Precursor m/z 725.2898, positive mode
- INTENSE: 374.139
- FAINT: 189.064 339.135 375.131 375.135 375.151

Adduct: [2M+Na]+
Formula: C19H18FN5O
Fragments: 374.139 C19H18FN5NaO+
Instrument: Bruker timsTOF Pro 2
Collision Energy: 60 eV
Ccs: 276.6
